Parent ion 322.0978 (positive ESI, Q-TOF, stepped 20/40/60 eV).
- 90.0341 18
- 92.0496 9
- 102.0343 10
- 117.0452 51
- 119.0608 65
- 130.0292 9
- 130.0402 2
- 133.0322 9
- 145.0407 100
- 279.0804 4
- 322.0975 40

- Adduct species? [M+H]+
- Provide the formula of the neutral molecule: C13H15N5O3S
- What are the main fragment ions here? 133.0322 C5H9O2S+; 102.0343 C7H4N+; 92.0496 C6H6N+; 90.0341 C6H4N+
- Structure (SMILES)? CC1(NC(=O)c2cccc(-n3cnnn3)c2)CCS(=O)(=O)C1
